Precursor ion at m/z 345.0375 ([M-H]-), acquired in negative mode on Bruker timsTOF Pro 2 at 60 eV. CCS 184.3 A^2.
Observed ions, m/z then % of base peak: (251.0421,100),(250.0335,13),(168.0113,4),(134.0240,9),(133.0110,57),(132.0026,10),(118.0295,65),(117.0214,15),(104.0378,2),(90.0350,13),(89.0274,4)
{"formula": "C16H14N2O3S2", "groups": "amide, sulfonamide, benzene ring, thiophene", "smiles": "CNS(=O)(=O)c1ccc(NC(=O)c2ccc3sccc3c2)cc1"}
